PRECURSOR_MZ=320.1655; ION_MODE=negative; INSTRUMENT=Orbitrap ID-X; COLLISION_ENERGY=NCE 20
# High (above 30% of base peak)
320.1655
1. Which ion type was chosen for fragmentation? [M-H]-
2. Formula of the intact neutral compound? C21H23NO2
